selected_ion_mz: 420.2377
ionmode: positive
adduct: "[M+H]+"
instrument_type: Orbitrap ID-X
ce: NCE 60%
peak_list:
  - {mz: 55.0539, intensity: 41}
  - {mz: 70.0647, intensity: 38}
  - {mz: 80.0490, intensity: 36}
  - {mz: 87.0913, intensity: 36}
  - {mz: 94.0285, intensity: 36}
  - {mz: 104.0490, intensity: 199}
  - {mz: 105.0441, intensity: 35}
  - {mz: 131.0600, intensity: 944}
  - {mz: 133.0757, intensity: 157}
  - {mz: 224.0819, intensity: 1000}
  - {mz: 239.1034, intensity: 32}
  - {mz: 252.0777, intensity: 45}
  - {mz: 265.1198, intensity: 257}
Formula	C24H29N5O2
Smiles	O=C(Cn1cccc1-c1nnc(-c2ccccc2)o1)N1CCN(C2CCCCC2)CC1
Name	1-(4-CYCLOHEXYLPIPERAZIN-1-YL)-2-[2-(5-PHENYL-1,3,4-OXADIAZOL-2-YL)-1H-PYRROL-1-YL]ETHAN-1-ONE
